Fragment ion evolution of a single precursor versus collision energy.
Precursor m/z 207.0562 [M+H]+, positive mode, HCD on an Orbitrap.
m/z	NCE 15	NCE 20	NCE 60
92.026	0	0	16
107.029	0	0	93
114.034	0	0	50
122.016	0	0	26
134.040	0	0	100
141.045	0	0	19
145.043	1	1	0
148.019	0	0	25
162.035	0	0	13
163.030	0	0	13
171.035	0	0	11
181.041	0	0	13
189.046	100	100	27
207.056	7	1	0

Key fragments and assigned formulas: 189.046 C10H6FN2O+; 171.035 C10H4FN2+; 141.045 C9H5N2+; 122.016 C7H3FO+; 107.029 C7H4F+; 92.026 C6H4O+. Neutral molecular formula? C10H7FN2O2. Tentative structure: O=C(O)c1c(F)cccc1-n1cccn1.
